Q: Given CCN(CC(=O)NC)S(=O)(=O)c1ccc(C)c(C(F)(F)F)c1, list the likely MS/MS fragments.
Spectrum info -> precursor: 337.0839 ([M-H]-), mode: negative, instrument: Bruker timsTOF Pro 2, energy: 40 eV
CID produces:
**high** 158.034 [C8H5F3-] 159.042 [C8H6F3-] 174.030
**mid** 168.062 188.068 202.997 221.993 221.998
**low** 225.085
